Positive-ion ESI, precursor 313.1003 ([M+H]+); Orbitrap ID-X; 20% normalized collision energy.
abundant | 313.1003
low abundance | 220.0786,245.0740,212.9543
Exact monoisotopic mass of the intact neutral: 312.0932. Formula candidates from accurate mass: C17H16N2O2S (-0.7 ppm), C11H15F3N2O5 (-0.9 ppm), C11H19Cl2FN4O (+3.3 ppm), C11H18ClF5O2 (+4.7 ppm); 29 CHNOPSFCl formulas within 5 ppm. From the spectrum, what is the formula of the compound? C17H16N2O2S. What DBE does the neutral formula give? 11. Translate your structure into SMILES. Cc1ccc(-c2c(C)sc(=NC(=O)c3ccco3)n2C)cc1.
